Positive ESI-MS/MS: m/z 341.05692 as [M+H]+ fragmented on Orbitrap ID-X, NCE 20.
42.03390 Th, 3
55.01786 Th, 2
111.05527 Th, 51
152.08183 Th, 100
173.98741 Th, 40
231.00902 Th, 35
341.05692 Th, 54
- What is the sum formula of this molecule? C14H14Cl2N4O2
- How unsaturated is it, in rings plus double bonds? 9
- Give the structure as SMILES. Cc1noc(C2CN(CC(=O)Nc3ccc(Cl)c(Cl)c3)C2)n1
